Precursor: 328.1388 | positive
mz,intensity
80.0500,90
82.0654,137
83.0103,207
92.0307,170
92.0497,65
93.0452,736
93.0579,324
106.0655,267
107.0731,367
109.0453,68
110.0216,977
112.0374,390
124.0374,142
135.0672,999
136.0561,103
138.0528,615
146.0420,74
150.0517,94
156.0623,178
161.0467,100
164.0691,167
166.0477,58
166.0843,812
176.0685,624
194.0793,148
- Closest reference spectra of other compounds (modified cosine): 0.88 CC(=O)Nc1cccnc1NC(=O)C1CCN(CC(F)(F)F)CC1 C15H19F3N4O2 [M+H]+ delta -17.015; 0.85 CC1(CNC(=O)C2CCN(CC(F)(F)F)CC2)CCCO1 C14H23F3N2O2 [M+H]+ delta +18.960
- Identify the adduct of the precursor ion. [M+H]+
- Possible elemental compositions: C16H20ClF2N3 (+0.4 ppm), C14H16F3N5O (+2.5 ppm), C13H26FNO3S2 (-7.0 ppm); 40 CHNOPSFCl formulas within 10 ppm
- Suggest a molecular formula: C14H16F3N5O
- Best-matching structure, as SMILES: O=C(Nc1nnc2ccccn12)C1CCN(CC(F)(F)F)CC1
- Instrument: Bruker timsTOF Pro 2
- Collision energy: 60 eV
- CCS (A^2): 170.1
